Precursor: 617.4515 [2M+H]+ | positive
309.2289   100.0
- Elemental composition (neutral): C16H28N4O2
- Instrument: Bruker timsTOF Pro 2
- Energy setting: 20 eV
- CCS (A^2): 258.0
